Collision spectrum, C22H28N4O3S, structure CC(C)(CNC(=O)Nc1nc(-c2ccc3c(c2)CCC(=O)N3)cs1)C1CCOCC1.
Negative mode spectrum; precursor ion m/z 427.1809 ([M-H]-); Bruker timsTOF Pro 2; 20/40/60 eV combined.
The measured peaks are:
+++, 30-100%: m/z 427.1820 244.0554 217.0447
++, 5-30%: m/z 190.0332 189.0140 184.0639 183.0564 171.0567
+, 0-5%: m/z 156.0687
Collision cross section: 216.2
